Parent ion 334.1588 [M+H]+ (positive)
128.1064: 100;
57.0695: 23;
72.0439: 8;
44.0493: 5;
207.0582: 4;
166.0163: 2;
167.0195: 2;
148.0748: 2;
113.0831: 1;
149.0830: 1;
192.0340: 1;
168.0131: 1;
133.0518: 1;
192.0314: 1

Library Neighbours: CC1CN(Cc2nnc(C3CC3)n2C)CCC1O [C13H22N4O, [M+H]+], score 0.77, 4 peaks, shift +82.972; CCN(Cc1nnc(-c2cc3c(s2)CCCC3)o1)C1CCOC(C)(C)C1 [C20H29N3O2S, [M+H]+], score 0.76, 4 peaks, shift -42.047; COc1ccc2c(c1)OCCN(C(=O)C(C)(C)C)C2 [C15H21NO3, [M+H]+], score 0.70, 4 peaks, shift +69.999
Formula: C17H23N3O2S
Diagnostic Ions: 57.0695 = butyl cation
Smiles: COc1ccc(-c2cnc(SCCNC(=O)C(C)(C)C)[nH]2)cc1
Instrument: Orbitrap ID-X
Collision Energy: NCE 60%
